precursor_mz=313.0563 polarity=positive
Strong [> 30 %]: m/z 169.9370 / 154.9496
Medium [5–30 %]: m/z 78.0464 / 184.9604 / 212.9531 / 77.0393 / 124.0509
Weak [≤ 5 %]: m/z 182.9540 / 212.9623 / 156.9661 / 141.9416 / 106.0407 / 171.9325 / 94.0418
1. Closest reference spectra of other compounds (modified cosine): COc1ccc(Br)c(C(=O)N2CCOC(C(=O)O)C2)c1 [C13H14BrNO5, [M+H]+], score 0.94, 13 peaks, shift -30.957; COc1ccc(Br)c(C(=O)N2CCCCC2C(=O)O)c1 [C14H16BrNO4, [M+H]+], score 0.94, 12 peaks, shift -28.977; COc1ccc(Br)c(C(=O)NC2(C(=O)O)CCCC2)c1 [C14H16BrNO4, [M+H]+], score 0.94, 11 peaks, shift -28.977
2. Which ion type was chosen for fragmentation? [M+H]+
3. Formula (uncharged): C13H17BrN2O2
4. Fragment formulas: 212.9531 C8H6BrO2+, 184.9604 C7H6BrO+, 169.9370 C6H3BrO+, 156.9661 C6H6Br+, 154.9496 C6H4Br+, 141.9416 C5H3Br+, 78.0464 C6H6+, 77.0393 C6H5+
5. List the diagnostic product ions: 77.0393 = phenyl
6. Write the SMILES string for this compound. COc1ccc(Br)c(C(=O)N2CCC(CN)C2)c1
7. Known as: 1-[1-(2-bromo-5-methoxybenzoyl)pyrrolidin-3-yl]methanamine
8. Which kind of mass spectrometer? Bruker timsTOF Pro 2
9. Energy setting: 60 eV
10. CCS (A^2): 161.8
